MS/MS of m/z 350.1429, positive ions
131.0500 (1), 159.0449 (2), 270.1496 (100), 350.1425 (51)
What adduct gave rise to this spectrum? [M+H]+
What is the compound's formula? C18H23NO4S
Elemental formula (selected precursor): C18H24NO4S+
Candidate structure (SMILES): CCC1CCCCN1C(=O)c1oc2ccccc2c1CS(C)(=O)=O
Proposed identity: 2-ethyl-1-[3-(methanesulfonylmethyl)-1-benzofuran-2-carbonyl]piperidine
Instrument: Bruker timsTOF Pro 2
CE: 20 eV
Collision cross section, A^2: 180.6
